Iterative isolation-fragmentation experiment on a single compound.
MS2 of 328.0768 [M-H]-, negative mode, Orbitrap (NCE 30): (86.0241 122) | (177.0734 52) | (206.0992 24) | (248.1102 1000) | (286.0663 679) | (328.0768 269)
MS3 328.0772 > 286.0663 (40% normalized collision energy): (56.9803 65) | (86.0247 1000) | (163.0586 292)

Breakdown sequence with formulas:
C15H19ClNO3S- -(C2H2O)-> C13H17ClNO2S-
Which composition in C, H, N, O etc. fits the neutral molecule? C15H20ClNO3S. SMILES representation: CC(=O)N(CC(=O)O)CC1(c2ccc(Cl)s2)CCCCC1.
